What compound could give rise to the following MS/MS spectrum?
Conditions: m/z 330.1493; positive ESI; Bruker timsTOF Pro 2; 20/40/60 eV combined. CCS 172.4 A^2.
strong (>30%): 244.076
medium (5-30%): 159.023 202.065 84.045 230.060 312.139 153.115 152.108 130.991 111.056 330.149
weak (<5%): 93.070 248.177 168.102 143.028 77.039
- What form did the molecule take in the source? [M+H]+
- Empirical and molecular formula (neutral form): C14H23N3O4S
- Assigned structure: CCn1nccc1S(=O)(=O)N1CCOCC1C1CCCC1O
